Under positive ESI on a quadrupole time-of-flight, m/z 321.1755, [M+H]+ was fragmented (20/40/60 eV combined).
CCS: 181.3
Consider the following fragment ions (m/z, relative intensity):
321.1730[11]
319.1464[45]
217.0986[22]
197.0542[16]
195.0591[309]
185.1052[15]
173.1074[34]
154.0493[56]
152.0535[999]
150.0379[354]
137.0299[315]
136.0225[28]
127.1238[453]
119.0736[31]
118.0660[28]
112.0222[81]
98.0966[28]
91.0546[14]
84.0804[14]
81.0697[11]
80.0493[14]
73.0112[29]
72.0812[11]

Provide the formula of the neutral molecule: C16H24N4OS
Predicted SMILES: Cc1cnc(C(NC(=O)N2CCN(C3CC3)CC2)C2CC2)s1
Proposed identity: 4-cyclopropyl-N-[cyclopropyl(5-methyl-1,3-thiazol-2-yl)methyl]piperazine-1-carboxamide
